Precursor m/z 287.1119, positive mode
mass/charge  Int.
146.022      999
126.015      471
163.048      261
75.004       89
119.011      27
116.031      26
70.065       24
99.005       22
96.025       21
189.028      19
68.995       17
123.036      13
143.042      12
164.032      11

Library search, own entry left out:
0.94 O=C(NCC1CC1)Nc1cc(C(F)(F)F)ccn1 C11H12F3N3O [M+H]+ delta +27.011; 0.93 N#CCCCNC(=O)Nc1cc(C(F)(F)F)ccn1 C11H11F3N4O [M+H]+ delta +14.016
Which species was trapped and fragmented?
[M+H]+
State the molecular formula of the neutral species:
C12H13F3N4O
Formula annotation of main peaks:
163.048 C6H6F3N2+; 146.022 C6H3F3N+; 126.015 C6H2F2N+
Translate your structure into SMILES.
CC(C)(C#N)CNC(=O)Nc1cc(C(F)(F)F)ccn1
Which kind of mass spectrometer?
Bruker timsTOF Pro 2
Collision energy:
60 eV
Collision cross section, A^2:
161.7
